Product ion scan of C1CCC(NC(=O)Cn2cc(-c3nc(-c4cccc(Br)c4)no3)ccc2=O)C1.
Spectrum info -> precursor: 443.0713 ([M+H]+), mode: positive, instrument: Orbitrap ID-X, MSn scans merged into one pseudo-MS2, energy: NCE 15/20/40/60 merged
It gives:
51.023 69 = C4H3+
78.034 373 = C5H4N+
86.096 101 = C5H12N+
105.045 203 = C6H5N2+
106.029 202 = C6H4NO+
133.040 259 = C7H5N2O+
151.050 85 = C7H7N2O2+
182.955 68
194.071 71 = C12H8N3+
195.079 184 = C12H9N3+
222.950 149 = C8H4BrN2O+
223.074 123
250.061 138 = C14H8N3O2+
251.069 161
329.987 80 = C14H9BrN3O2+
357.982 1000 = C15H9BrN3O3+
